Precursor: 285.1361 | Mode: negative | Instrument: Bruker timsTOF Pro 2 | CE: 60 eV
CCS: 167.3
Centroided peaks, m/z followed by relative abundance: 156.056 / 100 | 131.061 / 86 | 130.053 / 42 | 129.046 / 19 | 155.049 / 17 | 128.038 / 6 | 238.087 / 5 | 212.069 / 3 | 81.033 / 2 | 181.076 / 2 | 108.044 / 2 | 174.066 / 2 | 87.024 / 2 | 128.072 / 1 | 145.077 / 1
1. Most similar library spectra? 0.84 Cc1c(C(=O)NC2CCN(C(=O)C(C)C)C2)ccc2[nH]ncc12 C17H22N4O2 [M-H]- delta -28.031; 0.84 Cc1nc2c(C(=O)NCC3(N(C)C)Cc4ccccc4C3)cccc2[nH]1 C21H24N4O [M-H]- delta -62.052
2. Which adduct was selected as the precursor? [M-H]-
3. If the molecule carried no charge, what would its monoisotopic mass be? 286.1430
4. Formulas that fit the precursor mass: C15H18N4O2 (+1.4 ppm), C12H22ClF3N2 (+3.5 ppm), C9H20F2N4O4 (-6.6 ppm), C12H24F2O3S (+6.8 ppm), C8H23FN6S2 (+8.4 ppm); 24 CHNOPSFCl formulas within 10 ppm
5. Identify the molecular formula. C15H18N4O2
6. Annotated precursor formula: C15H17N4O2-
7. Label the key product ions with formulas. 156.056 C9H6N3-; 131.061 C8H7N2-; 130.053 C8H6N2-; 129.046 C8H5N2-; 128.038 C8H4N2-
8. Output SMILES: Cc1cc(C(=O)N2CCCCC2C(N)=O)c2n[nH]cc2c1
